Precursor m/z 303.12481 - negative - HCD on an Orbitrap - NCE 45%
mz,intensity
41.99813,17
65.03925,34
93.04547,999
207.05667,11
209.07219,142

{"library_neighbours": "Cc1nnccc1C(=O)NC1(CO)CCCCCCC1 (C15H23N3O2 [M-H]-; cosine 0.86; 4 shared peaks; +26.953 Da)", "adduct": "[M-H]-", "candidate_formulas": "C12H23F3O3S (+0.3 ppm), C18H16N4O (-1.1 ppm), C13H16F4N4 (+3.2 ppm), C11H22F2O7 (-4.2 ppm); 19 CHNOPSFCl formulas within 5 ppm", "formula": "C18H16N4O", "smiles": "Cc1nnccc1C(=O)Nc1ccc(Cc2ccncc2)cc1"}
